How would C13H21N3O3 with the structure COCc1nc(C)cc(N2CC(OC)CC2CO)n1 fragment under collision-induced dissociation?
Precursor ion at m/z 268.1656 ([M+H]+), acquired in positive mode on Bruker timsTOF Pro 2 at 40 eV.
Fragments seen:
- s (over 30%): 205.1211 174.1030 173.0952 147.0800
- m (5 to 30%): 268.1667 186.1029 148.0870 107.0608
Collision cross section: 163.7
